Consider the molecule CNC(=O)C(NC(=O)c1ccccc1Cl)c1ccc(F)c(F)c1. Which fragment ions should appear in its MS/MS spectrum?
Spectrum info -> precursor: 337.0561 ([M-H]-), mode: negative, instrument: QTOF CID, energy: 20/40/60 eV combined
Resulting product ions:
Product m/z: 93.0146; 113.0208; 138.0154; 140.0315; 168.0268; 197.0526; 225.0486; 244.0579; 262.0234; 280.0345; 306.0140; 337.0576
Intensity: 27; 214; 52; 171; 519; 40; 999; 335; 67; 39; 139; 742
assignment: C6H2F-; C6H3F2-; C7H2F2N-; C7H4F2N-; C8H4F2NO-; -; -; C14H8F2NO-; C14H7ClF2N-; C14H9ClF2NO-; C15H7ClF2NO2-; C16H12ClF2N2O2-
Ion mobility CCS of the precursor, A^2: 174.6
